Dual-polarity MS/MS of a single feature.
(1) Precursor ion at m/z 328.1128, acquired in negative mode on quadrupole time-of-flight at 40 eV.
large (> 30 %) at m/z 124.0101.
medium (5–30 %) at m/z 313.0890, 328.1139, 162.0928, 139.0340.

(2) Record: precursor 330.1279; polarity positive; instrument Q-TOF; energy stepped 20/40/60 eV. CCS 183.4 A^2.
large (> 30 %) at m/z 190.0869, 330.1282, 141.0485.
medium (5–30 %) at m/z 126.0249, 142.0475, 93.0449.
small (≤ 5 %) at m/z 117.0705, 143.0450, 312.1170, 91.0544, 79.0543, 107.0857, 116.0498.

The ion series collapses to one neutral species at 329.1201 from 328.1128 as [M-H]-; 329.1206 from 330.1279 as [M+H]+.
formula: C17H19N3O2S
fragments: from the [M-H]- precursor, 313.0890 C16H15N3O2S-, 162.0928 C10H12NO-, 139.0340 C6H7N2S-, 124.0101 C5H4N2S-
smiles: CSc1ccc(NC(=O)c2cc3c([nH]c2=O)CCCCC3)cn1
